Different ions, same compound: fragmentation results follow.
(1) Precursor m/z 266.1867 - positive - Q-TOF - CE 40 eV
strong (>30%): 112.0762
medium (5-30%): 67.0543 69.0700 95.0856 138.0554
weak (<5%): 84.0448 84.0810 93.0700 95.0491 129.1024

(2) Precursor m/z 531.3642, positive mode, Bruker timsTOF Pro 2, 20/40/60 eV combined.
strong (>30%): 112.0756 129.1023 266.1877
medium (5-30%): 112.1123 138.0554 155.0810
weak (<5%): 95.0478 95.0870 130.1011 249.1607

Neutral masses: 265.1794 from 266.1867 as [M+H]+, 265.1785 from 531.3642 as [2M+H]+.
Formula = C14H23N3O2
Fragments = from the [2M+H]+ precursor, 266.1877 C14H24N3O2+; 155.0810 C7H11N2O2+; 129.1023 C6H13N2O+; 112.1123 C7H14N+; 112.0756 C6H10NO+
Name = rac-(1R,3S)-3-[({bicyclo[3.2.0]heptan-6-yl}carbamoyl)amino]cyclopentane-1-carboxamide
Smiles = NC(=O)C1CCC(NC(=O)NC2CC3CCCC32)C1
